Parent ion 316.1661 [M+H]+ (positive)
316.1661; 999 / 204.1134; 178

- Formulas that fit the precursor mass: C12H24F3N3OS (-1.3 ppm), C11H27Cl2N5O (-1.4 ppm), C17H21N3O3 (+1.7 ppm), C9H25N5O5S (+3.8 ppm); 17 CHNOPSFCl formulas within 5 ppm
- What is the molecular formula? C17H21N3O3
- Which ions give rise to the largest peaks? 204.1134 C11H14N3O+
- What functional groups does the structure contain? amide; methoxy; benzene ring; pyrazole
- Structure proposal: COc1cccc(-c2cc(NC(=O)C3CCOCC3)n(C)n2)c1
- MS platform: Orbitrap ID-X
- Collision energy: 20% (normalized)
